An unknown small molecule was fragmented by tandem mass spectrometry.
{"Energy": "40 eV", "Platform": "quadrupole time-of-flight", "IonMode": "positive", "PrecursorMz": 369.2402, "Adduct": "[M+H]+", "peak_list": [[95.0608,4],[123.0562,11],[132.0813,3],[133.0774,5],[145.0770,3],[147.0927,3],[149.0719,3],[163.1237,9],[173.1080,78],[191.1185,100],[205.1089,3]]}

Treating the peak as [M+H]+ leaves a neutral of 369.2402 - 1.0073 = 368.2329 Da.
Searched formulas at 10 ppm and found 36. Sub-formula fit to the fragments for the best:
C20H28N6O +1.3 ppm, 100%
C17H29FN6O2 -1.8 ppm, 100%
C18H33N4O2P -3.2 ppm, 100%
Candidate C20H28N6O preferred (+1.3 ppm, RDBE 10); candidates such as C17H29FN6O2 achieve the same coverage only with more heteroatom kinds.
Product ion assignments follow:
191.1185 C11H15N2O+, loss of C9H14N4
173.1080 C11H13N2+, loss of C9H16N4O
163.1237 C10H15N2+, loss of C10H14N4O
133.0774 C8H9N2+, loss of C12H20N4O
123.0562 C6H7N2O+, loss of C14H22N4
Here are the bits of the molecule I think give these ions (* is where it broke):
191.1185 *C(=O)c1cn(C)nc1C1CCCCC1
163.1237 *c1cn(C)nc1C1CCCCC1
Annotated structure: 4-[1-(3-cyclohexyl-1-methyl-1H-pyrazole-4-carbonyl)piperidin-3-yl]pyrimidin-2-amine (C20H28N6O), Cn1cc(C(=O)N2CCCC(c3ccnc(N)n3)C2)c(C2CCCCC2)n1
